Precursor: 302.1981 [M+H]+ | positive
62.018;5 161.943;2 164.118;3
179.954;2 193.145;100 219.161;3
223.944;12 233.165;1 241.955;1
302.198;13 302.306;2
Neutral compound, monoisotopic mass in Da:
301.1903
What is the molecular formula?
C16H23N5O
From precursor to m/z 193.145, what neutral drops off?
C6H7NO
SMILES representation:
Cc1cc(OCC2CCN(CCn3nccn3)CC2)ccn1
Which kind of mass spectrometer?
Orbitrap ID-X
Which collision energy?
20% (normalized)
